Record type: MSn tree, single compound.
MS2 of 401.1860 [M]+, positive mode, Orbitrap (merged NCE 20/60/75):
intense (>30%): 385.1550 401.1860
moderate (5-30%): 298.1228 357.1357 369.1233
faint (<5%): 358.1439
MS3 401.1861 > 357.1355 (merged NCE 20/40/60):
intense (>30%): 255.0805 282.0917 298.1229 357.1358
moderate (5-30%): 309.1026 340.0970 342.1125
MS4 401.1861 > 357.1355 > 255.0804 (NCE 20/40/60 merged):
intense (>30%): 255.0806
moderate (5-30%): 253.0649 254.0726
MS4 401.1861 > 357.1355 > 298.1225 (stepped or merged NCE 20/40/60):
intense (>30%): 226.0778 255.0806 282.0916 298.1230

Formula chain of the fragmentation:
C25H25N2O3+ -(C2H6N)-> C23H19NO3+ -(C2H3O2)-> C21H16NO+
Q: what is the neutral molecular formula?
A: C25H25N2O3+
Q: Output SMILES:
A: COC(=O)c1ccccc1-c1c2ccc(=[N+](C)C)cc-2oc2cc(N(C)C)ccc12
Q: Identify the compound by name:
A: TMRM
